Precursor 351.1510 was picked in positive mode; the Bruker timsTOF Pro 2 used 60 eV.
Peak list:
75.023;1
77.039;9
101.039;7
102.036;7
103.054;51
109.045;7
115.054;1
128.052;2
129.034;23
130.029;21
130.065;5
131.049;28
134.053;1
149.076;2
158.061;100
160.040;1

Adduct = [M+H]+
Diagnostic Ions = 109.045 = fluorobenzyl, 77.039 = phenyl
Formula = C21H19FN2O2
Rdbe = 13
Smiles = c1(F)cccc(C2CCCN2C(=O)CN2C(=C)c3ccccc3C2=O)c1
